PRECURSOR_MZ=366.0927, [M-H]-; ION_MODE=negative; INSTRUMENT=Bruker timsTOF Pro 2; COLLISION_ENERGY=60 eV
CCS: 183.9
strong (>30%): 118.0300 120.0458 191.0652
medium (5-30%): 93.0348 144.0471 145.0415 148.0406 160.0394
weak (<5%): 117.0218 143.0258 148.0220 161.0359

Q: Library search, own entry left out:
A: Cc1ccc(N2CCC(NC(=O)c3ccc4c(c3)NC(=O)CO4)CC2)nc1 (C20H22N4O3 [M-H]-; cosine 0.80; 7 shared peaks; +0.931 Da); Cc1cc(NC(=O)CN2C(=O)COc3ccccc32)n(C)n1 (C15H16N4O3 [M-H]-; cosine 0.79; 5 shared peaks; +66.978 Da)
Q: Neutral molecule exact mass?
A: 367.0991
Q: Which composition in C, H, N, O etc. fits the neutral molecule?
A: C19H17N3O3S
Q: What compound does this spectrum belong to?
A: N-[3-(1,3-benzothiazol-2-yl)propyl]-3-oxo-3,4-dihydro-2H-1,4-benzoxazine-6-carboxamide
Q: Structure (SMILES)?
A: O=C1COc2ccc(C(=O)NCCCc3nc4ccccc4s3)cc2N1
